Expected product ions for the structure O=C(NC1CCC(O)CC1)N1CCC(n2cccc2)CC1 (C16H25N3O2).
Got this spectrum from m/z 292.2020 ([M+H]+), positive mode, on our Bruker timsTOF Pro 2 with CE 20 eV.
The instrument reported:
strong (>30%): 151.1235 [C9H15N2+]
medium (5-30%): 84.0808 [C5H10N+] 177.1026 [C10H13N2O+] 292.2022 [C16H26N3O2+] 96.0810 [C6H10N+] 108.0810 [C7H10N+] 82.0651 [C5H8N+]
weak (<5%): 194.1292 [C10H16N3O+]
Ion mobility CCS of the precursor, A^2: 175.3
